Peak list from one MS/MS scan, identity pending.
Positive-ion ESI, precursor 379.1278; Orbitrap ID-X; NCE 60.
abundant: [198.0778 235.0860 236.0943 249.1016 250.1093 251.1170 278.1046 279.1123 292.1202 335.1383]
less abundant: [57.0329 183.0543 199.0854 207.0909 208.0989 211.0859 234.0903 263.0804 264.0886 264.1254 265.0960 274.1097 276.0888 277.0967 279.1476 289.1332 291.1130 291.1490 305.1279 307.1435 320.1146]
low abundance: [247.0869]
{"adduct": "[M+H]+", "formula": "C21H18N2O5", "smiles": "CCC1(O)C(=O)OCc2c1cc1n(c2=O)Cc2cc3cc(OC)ccc3nc2-1", "name": "10-Methoxycamptothecin"}
